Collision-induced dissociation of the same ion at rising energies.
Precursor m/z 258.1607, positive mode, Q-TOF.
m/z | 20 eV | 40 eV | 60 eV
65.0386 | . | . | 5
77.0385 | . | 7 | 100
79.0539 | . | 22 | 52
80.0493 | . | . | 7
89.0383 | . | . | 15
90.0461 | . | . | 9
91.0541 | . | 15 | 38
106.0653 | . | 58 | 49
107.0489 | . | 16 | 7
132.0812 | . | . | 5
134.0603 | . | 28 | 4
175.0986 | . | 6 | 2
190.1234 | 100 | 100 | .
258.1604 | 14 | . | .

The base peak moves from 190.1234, C12H16NO+, at the lowest energy to 77.0385, C6H5+, at the highest.
Adduct	[M+H]+
Fragments	190.1234 C12H16NO+, 134.0603 C8H8NO+, 106.0653 C7H8N+, 91.0541 C7H7+, 89.0383 C7H5+, 79.0539 C6H7+, 77.0385 C6H5+
Formula	C15H19N3O
Smiles	CC(C)(C)C(=O)Nc1cccc(Cn2cccn2)c1
